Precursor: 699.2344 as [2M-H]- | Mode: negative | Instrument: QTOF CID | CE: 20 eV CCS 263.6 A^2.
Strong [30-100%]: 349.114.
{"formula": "C16H19FN4O2S", "smiles": "CCc1nnc(NC(=O)NC2(c3ccc(F)cc3)CCOCC2)s1"}
